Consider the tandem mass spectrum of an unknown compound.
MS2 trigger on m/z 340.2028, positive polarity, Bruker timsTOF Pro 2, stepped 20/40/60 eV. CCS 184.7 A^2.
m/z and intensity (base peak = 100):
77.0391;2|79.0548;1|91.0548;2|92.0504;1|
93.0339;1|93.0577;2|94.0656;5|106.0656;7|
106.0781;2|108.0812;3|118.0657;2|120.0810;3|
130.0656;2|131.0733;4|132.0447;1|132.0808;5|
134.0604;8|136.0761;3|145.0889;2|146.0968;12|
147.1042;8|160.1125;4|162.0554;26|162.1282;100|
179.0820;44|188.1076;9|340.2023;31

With [M+H]+ as the ion type, we get M = 340.2028 - 1.0073 = 339.1955.
29 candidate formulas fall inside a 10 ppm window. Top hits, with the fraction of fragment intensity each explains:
C17H26FN3O3 -0.9 ppm, 96%
C18H30NO3P -2.4 ppm, 79%
C20H25N3O2 +2.5 ppm, 96%
C13H22FN9O +7.0 ppm, 72%
C17H29N3O2S -7.4 ppm, 96%
Equal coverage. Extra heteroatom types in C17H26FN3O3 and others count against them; C20H25N3O2 stands (+2.5 ppm, RDBE 10).
Working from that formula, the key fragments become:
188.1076 C12H14NO+, loss of C8H12N2O
179.0820 C9H11N2O2+, loss of C11H15N
162.1282 C11H16N+, loss of C9H10N2O2
162.0554 C9H8NO2+, loss of C11H18N2
147.1042 C10H13N+, loss of C10H13N2O2
146.0968 C10H12N+, loss of C10H14N2O2
134.0604 C8H8NO+, loss of C12H18N2O
106.0656 C7H8N+, loss of C13H18N2O2
94.0656 C6H8N+, loss of C14H18N2O2
Proposed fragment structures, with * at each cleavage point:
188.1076 *C(=O)N1c2ccccc2C(C)(C)C1C
179.0820 *C(=O)c1[nH]c(C)c(C(N)=O)c1CC
162.1282 *N1c2ccccc2C(C)(C)C1C
162.0554 *C(=O)c1[nH]c(C)c(C(*)=O)c1CC
In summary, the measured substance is CCc1c(C(=O)N2c3ccccc3C(C)(C)C2C)[nH]c(C)c1C(N)=O, of composition C20H25N3O2.
